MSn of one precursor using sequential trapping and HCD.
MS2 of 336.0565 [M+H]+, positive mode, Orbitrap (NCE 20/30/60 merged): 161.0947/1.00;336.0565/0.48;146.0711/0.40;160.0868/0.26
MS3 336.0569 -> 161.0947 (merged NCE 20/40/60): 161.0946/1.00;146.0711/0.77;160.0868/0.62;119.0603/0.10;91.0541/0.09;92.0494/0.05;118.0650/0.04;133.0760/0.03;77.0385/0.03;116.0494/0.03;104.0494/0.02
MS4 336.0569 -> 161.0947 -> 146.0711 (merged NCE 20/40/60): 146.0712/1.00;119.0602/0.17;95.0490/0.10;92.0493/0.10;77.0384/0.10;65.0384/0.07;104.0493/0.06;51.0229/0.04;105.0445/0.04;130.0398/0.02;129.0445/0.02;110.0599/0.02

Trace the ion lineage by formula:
C15H15ClN3O2S+ -(C6H4ClO2S)-> C9H11N3+ -(CH3)-> C8H8N3+
1. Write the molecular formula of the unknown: C15H14ClN3O2S
2. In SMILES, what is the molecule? [nH]1c(NS(=O)(=O)c2ccc(Cl)cc2)nc2cc(C)c(C)cc12
